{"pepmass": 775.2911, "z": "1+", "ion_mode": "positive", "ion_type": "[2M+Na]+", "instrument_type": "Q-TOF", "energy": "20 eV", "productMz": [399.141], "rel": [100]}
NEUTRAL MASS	376.1511
FORMULA	C19H19F3N4O
